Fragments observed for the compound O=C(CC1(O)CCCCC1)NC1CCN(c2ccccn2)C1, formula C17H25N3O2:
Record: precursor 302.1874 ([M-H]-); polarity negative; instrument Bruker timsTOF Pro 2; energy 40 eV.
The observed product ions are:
92.0505 (16), 93.0448 (13), 98.0229 (4), 98.0610 (100), 107.0619 (54), 134.0720 (10), 204.1146 (21)
CCS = 180.8
